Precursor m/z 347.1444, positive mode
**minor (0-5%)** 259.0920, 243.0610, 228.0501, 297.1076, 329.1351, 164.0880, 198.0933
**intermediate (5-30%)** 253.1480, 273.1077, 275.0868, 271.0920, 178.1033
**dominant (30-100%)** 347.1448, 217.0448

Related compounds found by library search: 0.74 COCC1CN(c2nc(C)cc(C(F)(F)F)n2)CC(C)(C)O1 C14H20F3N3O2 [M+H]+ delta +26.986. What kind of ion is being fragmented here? [M+H]+. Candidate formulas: C9H23ClN6O6 (+1.0 ppm), C15H23FN2O4S (+2.5 ppm), C14H28ClFO4S (-2.8 ppm); 79 CHNOPSFCl formulas within 10 ppm. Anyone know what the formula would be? C15H23FN2O4S. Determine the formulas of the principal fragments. 275.0868 C11H16FN2O3S+; 273.1077 C12H18FN2O2S+; 271.0920 C12H16FN2O2S+; 253.1480 C14H20FNO2+; 217.0448 C8H10FN2O2S+. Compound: 3-fluoro-4-[6-(methoxymethyl)-2,2-dimethylmorpholin-4-yl]-N-methylbenzene-1-sulfonamide. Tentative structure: N(C)S(=O)(=O)c1ccc(N2CC(COC)OC(C)(C)C2)c(F)c1. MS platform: Bruker timsTOF Pro 2. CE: 20 eV. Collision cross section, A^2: 184.9.
